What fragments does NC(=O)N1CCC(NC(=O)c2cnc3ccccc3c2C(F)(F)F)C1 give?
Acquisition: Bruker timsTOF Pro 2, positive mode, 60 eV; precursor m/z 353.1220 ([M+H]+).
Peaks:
#Product m/z	Intensity	ion
224.0319	18.7	C11H5F3NO+
220.0499	2.6
205.0776	2.3
203.0421	12.2	C11H5F2N2+
196.0375	100.0	C10H5F3N+
190.0471	2.1
181.0397	2.3	C11H5N2O+
176.0313	53.5
169.0252	4.5
153.0449	5.0	C10H5N2+
Ion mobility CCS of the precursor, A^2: 175.4
